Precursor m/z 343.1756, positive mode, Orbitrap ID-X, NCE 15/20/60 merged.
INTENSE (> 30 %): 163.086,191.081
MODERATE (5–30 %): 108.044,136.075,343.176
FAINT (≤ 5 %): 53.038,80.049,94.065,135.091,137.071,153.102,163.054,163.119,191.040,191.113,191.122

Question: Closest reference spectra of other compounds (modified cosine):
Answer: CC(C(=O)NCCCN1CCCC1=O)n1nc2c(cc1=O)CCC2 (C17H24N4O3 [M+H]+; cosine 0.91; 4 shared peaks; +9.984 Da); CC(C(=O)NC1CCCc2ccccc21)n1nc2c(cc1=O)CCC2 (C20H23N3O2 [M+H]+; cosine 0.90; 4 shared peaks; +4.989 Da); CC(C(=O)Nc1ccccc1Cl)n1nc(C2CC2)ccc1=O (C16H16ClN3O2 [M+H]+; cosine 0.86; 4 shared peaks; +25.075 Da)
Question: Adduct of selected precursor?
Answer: [M+H]+
Question: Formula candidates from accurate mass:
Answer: C13H22F4N4O2 (+1.3 ppm), C18H22N4O3 (-2.5 ppm), C18H25ClF2N2 (+2.6 ppm), C11H22N10OS (-4.5 ppm); 25 CHNOPSFCl formulas within 5 ppm
Question: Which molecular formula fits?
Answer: C18H22N4O3
Question: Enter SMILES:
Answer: n1cc(CNC(=O)C(C)n2nc3c(cc2=O)CCC3)ccc1OCC
